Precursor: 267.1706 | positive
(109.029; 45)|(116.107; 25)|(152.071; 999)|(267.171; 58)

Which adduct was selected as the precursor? [M+H]+
Determine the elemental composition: C14H22N2O3
For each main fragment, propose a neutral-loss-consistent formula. 152.071 C8H10NO2+, 109.029 C6H5O2+
Molecular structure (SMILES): N(CCN1CCOC(C)(C)C1)C(=O)c1ccoc1C
Which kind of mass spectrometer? Orbitrap ID-X
Collision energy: NCE 30%
